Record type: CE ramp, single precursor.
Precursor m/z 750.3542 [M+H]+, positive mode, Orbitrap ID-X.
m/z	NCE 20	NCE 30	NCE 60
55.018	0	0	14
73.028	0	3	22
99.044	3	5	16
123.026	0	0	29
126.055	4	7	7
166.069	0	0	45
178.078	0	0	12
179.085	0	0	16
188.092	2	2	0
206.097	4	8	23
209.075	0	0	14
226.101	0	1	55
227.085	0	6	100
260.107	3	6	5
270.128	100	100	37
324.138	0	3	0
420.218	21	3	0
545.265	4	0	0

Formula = C39H51N5O8S
Name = DBCO-PEG4-Biotin
Smiles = O=C(CCCCC1SCC2NC(=O)NC21)NCCOCCOCCOCCOCCC(=O)NCCC(=O)N1Cc2ccccc2C#Cc2ccccc21
